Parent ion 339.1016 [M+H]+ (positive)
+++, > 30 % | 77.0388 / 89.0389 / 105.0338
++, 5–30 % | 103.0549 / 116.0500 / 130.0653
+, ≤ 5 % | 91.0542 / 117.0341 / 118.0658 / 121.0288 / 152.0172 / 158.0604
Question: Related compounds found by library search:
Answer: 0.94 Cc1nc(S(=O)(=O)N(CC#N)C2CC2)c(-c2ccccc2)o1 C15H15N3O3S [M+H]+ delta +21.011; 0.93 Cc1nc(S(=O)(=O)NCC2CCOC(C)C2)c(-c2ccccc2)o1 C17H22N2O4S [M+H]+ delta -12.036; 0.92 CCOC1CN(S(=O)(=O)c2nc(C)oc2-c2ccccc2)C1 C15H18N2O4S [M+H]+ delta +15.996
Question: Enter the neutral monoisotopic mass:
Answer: 338.0936
Question: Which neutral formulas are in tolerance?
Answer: C9H17F3N2O8 (+1.8 ppm), C15H18N2O5S (+2.0 ppm), C9H16F5N4O2P (+3.6 ppm); 96 CHNOPSFCl formulas within 10 ppm
Question: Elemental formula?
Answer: C15H18N2O5S
Question: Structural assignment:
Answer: CCOC(=O)CCNS(=O)(=O)c1nc(C)oc1-c1ccccc1
Question: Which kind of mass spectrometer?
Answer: Bruker timsTOF Pro 2
Question: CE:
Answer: 60 eV
Question: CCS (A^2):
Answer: 176.4
